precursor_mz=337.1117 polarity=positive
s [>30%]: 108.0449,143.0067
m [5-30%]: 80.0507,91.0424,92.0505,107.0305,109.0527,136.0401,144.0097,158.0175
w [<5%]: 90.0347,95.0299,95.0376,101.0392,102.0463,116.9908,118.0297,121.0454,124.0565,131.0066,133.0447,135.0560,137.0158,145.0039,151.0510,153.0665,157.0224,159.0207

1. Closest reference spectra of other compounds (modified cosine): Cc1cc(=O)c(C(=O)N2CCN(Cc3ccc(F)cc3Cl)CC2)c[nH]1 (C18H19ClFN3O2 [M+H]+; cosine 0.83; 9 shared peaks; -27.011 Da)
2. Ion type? [M+H]+
3. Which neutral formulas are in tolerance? C17H18ClFN2O2 (+1.0 ppm), C23H13FN2 (-5.5 ppm), C14H24O5S2 (-6.2 ppm); 79 CHNOPSFCl formulas within 10 ppm
4. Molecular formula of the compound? C17H18ClFN2O2
5. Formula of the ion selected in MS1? C17H19ClFN2O2+
6. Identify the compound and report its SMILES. Cc1cc(=O)[nH]cc1C(=O)NC(c1ccc(Cl)cc1F)C(C)C
7. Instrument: Bruker timsTOF Pro 2
8. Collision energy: 60 eV
9. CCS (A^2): 185.6
